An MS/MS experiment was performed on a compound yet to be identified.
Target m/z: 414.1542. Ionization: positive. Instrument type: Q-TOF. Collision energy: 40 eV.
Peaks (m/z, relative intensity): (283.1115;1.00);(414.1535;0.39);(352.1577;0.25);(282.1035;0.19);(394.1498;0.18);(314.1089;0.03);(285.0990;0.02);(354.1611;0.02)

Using [M+Na]+, the arithmetic 414.1542 - 22.9892 gives 391.1650 Da for M.
Tolerance 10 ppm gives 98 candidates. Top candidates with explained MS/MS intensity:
C14H26F4N3O3P +0.5 ppm, 98%
C13H23ClFN9O2 +0.6 ppm, 98%
C16H24F3N5OS -1.0 ppm, 100%
C12H23FN9O3P +1.1 ppm, 98%
C19H23F2N5S +1.9 ppm, 100%
Tie-break: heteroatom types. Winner C19H23F2N5S (+1.9 ppm, RDBE 10); runner-up C16H24F3N5OS needs more element kinds.
Fragment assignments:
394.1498 C19H22FN5NaS+, loss of hydrogen fluoride (FH)
283.1115 C14H18N3NaS+, loss of C5H5F2N2
282.1035 C14H17N3NaS+, loss of C5H6F2N2
Possible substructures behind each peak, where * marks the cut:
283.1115 *Sc1nnc(-c2ccc(C(C)(C)C)cc2)n1CC
282.1035 *Sc1nnc(-c2ccc(C(C)(C)C)cc2)n1CC
Assigned: 3-(4-tert-butylphenyl)-5-({[1-(difluoromethyl)-1H-imidazol-2-yl]methyl}sulfanyl)-4-ethyl-4H-1,2,4-triazole / C19H23F2N5S / CCn1c(SCc2nccn2C(F)F)nnc1-c1ccc(C(C)(C)C)cc1
